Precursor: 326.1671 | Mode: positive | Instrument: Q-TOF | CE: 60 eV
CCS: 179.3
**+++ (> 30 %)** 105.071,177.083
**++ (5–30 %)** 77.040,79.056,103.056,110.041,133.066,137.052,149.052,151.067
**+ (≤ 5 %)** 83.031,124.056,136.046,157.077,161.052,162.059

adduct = [M+H]+
formula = C19H20FN3O
smiles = Cc1ccc(C(=O)NCCc2nc3c(F)cccc3n2C)c(C)c1
